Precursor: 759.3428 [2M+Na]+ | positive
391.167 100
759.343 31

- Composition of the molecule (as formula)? C19H21FN6O
- MS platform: Bruker timsTOF Pro 2
- Collision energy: 20 eV
- Collision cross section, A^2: 278.9
